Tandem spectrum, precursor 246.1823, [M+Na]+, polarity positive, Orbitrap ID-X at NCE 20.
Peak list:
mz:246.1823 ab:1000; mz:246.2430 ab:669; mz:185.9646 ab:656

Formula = C14H25NO
